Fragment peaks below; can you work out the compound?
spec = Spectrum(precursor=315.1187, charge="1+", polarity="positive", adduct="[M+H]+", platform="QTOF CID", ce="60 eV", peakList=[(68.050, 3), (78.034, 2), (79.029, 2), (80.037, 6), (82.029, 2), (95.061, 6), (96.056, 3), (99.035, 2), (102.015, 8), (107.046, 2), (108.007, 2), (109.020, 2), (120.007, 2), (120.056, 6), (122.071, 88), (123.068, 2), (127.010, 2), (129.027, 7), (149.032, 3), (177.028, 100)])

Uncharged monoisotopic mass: 314.1103. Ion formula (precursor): C12H14F3N6O+. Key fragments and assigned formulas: 177.028 C6H4F3N2O+, 122.071 C6H8N3+, 80.037 C4H4N2+. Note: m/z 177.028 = C6H4F3N2O+. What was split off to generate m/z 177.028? C6H10N4. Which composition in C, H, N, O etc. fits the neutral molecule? C12H13F3N6O. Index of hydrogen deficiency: 8. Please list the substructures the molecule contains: amide, pyrazole, trifluoromethyl. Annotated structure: Cn1nc(C(F)(F)F)cc1C(=O)NC1CCCn2ncnc21.
